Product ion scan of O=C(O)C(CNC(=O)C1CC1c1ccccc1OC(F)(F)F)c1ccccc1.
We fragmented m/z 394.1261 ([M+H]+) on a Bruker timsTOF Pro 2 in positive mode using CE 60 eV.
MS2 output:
BIG PEAKS (over 30%) at m/z 115.0548.
MID-SIZE PEAKS (5 to 30%) at m/z 145.0454,143.0497,144.0572,103.0550,211.0372,120.0815.
